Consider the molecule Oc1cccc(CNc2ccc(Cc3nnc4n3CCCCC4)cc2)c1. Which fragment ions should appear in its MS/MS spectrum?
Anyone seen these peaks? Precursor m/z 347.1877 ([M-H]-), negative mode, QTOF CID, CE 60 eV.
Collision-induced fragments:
106.0427[1000]; 130.0532[419]; 239.1293[309]; 116.0510[132]; 197.0853[86]
131.0611[41]; 240.1377[30]; 186.0910[29]; 92.0487[21]
Collision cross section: 182.6
